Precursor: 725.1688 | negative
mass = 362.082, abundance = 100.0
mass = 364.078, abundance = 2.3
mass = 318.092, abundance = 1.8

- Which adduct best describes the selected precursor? [2M-H]-
- Monoisotopic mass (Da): 363.0889
- Provide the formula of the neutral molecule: C16H17N3O5S
- Key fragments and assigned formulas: 362.082 C16H16N3O5S-
- Unsaturation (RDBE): 10
- Substructure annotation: carboxylic acid, sulfonamide, benzene ring, pyrimidine
- Proposed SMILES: c1cc2c(cc1S(=O)(=O)NCc1ncc(C(=O)O)cn1)CC(C)(C)O2
- Instrument: Bruker timsTOF Pro 2
- Collision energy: 20 eV
- CCS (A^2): 272.4
